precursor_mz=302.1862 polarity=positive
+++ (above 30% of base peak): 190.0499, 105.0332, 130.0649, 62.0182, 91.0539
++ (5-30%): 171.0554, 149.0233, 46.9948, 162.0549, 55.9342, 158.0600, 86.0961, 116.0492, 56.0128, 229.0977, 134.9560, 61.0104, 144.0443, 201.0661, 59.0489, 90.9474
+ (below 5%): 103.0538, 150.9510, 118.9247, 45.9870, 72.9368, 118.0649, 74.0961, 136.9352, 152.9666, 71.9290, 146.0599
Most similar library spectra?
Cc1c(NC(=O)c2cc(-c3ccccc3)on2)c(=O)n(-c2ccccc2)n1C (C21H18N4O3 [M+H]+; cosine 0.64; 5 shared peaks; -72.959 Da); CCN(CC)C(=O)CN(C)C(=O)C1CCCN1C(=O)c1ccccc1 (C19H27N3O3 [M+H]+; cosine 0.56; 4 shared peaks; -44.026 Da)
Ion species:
[M+H]+
How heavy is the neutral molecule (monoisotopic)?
301.1790
Formulas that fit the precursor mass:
C17H23N3O2 (-0.3 ppm), C12H24ClN7 (+2.5 ppm), C10H23N9S (-2.6 ppm), C12H23F4N3O (+4.0 ppm), C10H20FN9O (+4.8 ppm); 10 CHNOPSFCl formulas within 5 ppm
Formula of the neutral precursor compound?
C17H23N3O2
Formula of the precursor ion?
C17H24N3O2+
Sum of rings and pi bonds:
8
Proposed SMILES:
CCN(CC)CCCNC(=O)c1cc(-c2ccccc2)on1
Record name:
N-[3-(diethylamino)propyl]-5-phenyl-3-isoxazolecarboxamide
Which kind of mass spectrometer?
Orbitrap ID-X
Which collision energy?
NCE 60
